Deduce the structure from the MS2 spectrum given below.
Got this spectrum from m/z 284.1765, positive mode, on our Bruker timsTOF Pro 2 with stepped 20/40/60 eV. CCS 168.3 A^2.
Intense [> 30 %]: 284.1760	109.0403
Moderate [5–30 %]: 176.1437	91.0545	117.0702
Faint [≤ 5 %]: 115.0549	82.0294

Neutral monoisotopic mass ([M+H]+): 284.1765 - 1.0073 = 283.1692 Da
14 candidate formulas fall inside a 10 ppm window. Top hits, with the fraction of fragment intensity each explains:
C14H22FN3O2 -1.3 ppm, 96%
C9H23ClFN7 +1.7 ppm, 74%
C17H21N3O +2.7 ppm, 100%
C14H25N3OS -9.2 ppm, 96%
C17H21N3O accounts for the largest share of fragment intensity and is selected (+2.7 ppm, RDBE 9).
Top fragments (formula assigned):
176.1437 C12H18N+, loss of C5H4N2O
117.0702 C9H9+, loss of C8H13N3O
115.0549 C9H7+, loss of C8H15N3O
109.0403 C5H5N2O+, loss of C12H17N
91.0545 C7H7+, loss of C10H15N3O; benzyl/tropylium
Putative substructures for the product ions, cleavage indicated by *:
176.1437 *N1CCC(c2ccccc2)C(C)C1
109.0403 *C(=O)c1cn[nH]c1C
91.0545 *C(*)c1ccccc1
Structure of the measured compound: 3-methyl-1-(5-methyl-1H-pyrazole-4-carbonyl)-4-phenylpiperidine, C17H21N3O, Cc1[nH]ncc1C(=O)N1CCC(c2ccccc2)C(C)C1.
